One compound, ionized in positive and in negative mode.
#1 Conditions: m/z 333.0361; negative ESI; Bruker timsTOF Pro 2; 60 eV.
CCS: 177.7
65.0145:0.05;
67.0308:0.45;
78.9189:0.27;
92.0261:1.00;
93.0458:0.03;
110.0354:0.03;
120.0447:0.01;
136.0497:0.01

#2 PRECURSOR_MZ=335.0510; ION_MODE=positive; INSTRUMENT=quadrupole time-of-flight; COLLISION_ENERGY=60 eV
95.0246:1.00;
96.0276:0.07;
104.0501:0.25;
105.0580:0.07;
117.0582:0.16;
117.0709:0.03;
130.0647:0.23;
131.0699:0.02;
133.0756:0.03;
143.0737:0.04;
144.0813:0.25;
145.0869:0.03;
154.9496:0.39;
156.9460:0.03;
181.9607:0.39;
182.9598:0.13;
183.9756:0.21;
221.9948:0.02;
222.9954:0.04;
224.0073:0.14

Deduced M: 334.0434 from 333.0361 as [M-H]-; 334.0437 from 335.0510 as [M+H]+.
{"formula": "C14H15BrN4O", "fragments": "from the [M+H]+ precursor, 181.9607 C7H5BrN+, 154.9496 C6H4Br+, 144.0813 C10H10N+, 104.0501 C7H6N+, 95.0246 C4H3N2O+", "smiles": "O=C(NC1CCN(c2ccccc2Br)C1)c1cn[nH]c1"}
